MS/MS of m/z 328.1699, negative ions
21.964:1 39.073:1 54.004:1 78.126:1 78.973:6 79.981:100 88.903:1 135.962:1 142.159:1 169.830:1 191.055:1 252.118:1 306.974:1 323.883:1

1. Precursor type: [M-H]-
2. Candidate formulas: C13H29F2N3S2 (+0.2 ppm), C15H27N3O3S (-0.4 ppm), C10H22F3N7O2 (-4.7 ppm), C16H28NO4P (+4.8 ppm), C20H24FNO2 (-5.9 ppm); 34 CHNOPSFCl formulas within 10 ppm
3. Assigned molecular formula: C15H27N3O3S
4. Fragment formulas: 79.981 H2NO2S-, 78.973 HNO2S-
5. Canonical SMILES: NS(=O)(=O)CC1CCN(C(=O)NCC2(C3CC3)CCC2)CC1
6. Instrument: Bruker timsTOF Pro 2
7. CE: 60 eV
8. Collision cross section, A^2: 188.5
